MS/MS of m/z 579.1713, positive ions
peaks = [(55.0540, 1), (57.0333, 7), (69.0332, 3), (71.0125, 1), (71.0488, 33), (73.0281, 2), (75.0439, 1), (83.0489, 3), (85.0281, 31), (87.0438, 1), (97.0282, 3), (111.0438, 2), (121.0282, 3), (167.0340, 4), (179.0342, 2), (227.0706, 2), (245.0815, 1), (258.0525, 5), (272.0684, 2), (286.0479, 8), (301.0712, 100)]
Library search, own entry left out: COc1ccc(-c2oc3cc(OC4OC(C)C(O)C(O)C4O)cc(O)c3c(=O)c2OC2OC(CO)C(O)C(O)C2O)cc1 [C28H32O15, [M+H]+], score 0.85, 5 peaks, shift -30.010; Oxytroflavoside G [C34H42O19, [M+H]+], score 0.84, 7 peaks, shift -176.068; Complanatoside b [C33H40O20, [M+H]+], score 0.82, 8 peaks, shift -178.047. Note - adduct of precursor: [M+H]+. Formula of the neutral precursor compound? C27H30O14. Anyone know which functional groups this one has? phenol; alcohol; methoxy; glycoside; benzene ring. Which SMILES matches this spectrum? C1(CO)OC(Oc2c(-c3ccc(O)cc3)oc3cc(OC)cc(O)c3c2=O)C(OC2OC(C)C(O)C(O)C2O)C1O. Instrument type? Orbitrap ID-X. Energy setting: 60% (normalized).
